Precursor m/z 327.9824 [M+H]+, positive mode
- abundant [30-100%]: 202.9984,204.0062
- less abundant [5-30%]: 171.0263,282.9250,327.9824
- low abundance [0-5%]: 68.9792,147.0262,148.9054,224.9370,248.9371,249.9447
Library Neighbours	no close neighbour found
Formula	C13H14BrNS2
Fragments	282.9250 C11H8BrS2+, 204.0062 C11H8S2+, 202.9984 C11H7S2+
Smiles	CN(C)Cc1ccccc1Sc1ccc(Br)s1
Instrument	Orbitrap ID-X
Collision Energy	stepped or merged NCE 20/30/60
